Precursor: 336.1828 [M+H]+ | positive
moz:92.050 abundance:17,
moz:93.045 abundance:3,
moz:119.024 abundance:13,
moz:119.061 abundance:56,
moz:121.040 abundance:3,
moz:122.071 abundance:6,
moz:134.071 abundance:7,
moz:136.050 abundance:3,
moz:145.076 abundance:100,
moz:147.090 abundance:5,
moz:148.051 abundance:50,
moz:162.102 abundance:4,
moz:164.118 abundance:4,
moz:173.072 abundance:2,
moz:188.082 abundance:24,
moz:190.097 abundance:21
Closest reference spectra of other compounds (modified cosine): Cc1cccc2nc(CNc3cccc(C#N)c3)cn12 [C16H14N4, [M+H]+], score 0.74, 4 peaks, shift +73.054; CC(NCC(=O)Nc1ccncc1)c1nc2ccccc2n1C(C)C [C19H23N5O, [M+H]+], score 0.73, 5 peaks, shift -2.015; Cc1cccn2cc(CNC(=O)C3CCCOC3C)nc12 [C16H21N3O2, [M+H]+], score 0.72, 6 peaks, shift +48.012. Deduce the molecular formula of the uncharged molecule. C19H21N5O. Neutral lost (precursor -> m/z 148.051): C12H16N2. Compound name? 2-{8-methylimidazo[1,2-a]pyridin-2-yl}-N-[6-(pyrrolidin-1-yl)pyridin-3-yl]acetamide. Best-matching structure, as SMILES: Cc1cccn2cc(CC(=O)Nc3ccc(N4CCCC4)nc3)nc12. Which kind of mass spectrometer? Bruker timsTOF Pro 2. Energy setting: 60 eV. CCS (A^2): 188.9.
